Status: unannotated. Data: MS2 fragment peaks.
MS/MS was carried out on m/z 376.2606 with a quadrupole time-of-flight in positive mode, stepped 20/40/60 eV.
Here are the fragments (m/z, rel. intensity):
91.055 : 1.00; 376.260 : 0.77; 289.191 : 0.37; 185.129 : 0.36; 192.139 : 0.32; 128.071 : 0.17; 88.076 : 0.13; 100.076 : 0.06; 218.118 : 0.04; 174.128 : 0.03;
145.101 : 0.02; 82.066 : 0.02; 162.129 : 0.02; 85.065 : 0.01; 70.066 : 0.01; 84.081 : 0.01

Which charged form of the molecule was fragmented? [M+H]+
Formula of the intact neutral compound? C21H33N3O3
Assigned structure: CC(C)(CNC(=O)N1CCC(COCc2ccccc2)C1)N1CCOCC1
